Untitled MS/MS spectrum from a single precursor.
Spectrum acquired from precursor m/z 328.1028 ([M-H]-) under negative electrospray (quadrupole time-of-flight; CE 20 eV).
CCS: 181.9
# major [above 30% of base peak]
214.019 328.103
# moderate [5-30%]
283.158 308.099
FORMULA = C15H20FNO4S
SMILES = O=S(=O)(CC1CCCC1CF)NCc1ccc2c(c1)OCO2
